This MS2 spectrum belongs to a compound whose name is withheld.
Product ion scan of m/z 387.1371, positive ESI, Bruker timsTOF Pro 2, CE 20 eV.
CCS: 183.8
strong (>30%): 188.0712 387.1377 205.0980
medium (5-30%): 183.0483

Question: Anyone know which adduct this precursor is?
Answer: [M+H]+
Question: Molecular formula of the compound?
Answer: C20H22N2O4S
Question: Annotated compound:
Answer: N-[1-(4-methanesulfonylphenyl)ethyl]-3-(2-oxopyrrolidin-1-yl)benzamide
Question: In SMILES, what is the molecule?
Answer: c1ccc(N2CCCC2=O)cc1C(=O)NC(C)c1ccc(S(C)(=O)=O)cc1
